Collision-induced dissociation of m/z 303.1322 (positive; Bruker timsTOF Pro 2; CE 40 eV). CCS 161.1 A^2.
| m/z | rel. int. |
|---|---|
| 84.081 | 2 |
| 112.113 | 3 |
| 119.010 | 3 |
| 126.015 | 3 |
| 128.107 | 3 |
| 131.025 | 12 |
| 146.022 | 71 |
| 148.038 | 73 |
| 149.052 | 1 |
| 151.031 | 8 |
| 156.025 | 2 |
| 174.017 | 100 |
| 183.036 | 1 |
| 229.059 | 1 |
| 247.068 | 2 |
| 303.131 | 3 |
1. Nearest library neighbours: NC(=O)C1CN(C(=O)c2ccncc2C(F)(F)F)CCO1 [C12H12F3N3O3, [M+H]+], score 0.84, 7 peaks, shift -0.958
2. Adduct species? [M+H]+
3. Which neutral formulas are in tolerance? C14H17F3N2O2 (+2.4 ppm), C11H24ClFN2O2S (+6.0 ppm), C8H20ClFN6O3 (-6.7 ppm), C9H18N8O2S (-8.0 ppm), C11H21F3N2O2S (-8.8 ppm); 38 CHNOPSFCl formulas within 10 ppm
4. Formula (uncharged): C14H17F3N2O2
5. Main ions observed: 174.017 C7H3F3NO+, 148.038 C6H5F3N+, 146.022 C6H3F3N+, 131.025 C7H3N2O+, 112.113 C7H14N+
6. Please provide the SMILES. O1C(C)CN(C(=O)c2ccncc2C(F)(F)F)CC1(C)C
